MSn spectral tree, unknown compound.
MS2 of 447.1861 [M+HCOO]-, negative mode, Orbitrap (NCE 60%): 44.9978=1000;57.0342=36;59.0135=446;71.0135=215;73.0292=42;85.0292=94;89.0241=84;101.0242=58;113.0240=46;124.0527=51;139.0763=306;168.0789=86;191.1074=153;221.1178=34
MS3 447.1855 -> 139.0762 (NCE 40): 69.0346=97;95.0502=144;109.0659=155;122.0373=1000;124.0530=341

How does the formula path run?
C20H31O11- -(C12H20O9)-> C8H11O2-
Molecular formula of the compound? C19H30O9
Predicted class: Fatty Acyls / Fatty acyl glycosides
Enter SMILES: CC(C=CC1(O)C2(C)COC1(C)CC(=O)C2)OC1OC(CO)C(O)C(O)C1O
Chemical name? Spionoside B
Dominant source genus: Capparis
